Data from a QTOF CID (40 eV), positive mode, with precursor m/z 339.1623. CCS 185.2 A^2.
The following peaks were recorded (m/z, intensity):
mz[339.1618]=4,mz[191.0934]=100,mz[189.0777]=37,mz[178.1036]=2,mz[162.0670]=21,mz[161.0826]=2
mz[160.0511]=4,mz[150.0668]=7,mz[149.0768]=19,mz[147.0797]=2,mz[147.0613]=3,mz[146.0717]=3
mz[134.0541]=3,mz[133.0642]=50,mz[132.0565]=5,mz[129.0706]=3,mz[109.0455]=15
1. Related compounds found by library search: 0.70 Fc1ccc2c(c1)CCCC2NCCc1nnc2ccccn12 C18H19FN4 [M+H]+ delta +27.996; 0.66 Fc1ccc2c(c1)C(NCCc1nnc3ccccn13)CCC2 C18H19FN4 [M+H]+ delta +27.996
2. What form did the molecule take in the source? [M+H]+
3. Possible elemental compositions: C19H19FN4O (+2.2 ppm), C9H17F3N10O (+3.4 ppm), C16H29ClFO2P (-8.1 ppm), C17H29Cl2FO (-8.7 ppm), C13H24ClFN4O3 (+8.7 ppm); 48 CHNOPSFCl formulas within 10 ppm
4. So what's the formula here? C19H19FN4O
5. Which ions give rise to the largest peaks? 191.0934 C9H11N4O+, 189.0777 C9H9N4O+, 162.0670 C8H8N3O+, 160.0511 C8H6N3O+, 149.0768 C10H10F+, 109.0455 C7H6F+
6. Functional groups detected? amide, benzene ring, pyridine, imidazole, aryl fluoride
7. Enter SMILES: Cc1nc2cc(C(=O)N(C)C(c3ccc(F)cc3)C3CC3)cnc2[nH]1
